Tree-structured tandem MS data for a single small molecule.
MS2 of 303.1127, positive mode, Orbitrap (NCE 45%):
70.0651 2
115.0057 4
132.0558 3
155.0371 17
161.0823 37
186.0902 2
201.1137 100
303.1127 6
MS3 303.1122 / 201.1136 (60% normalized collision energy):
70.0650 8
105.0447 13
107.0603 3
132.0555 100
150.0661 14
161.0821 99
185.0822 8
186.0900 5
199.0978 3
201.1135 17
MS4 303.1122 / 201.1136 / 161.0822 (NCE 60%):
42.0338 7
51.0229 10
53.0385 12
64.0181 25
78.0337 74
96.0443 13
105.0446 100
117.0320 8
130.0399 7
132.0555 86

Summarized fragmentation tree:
C14H16ClN6+, minus C3H3ClN2 gives C11H13N4+, minus C3H4 gives C8H9N4+
Adduct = [M+H]+
Formula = C14H15ClN6
Smiles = Cn1ccc2c(N3CC(Cn4cc(Cl)cn4)C3)ncnc21
